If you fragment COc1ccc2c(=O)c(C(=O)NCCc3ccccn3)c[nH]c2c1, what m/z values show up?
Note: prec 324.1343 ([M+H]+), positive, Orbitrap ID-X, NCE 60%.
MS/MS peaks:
<5%: 94.0650	96.0443	158.0600	159.0315. 5-30%: 123.0916	146.0599	174.0552	202.0500. >30%: 106.0650.
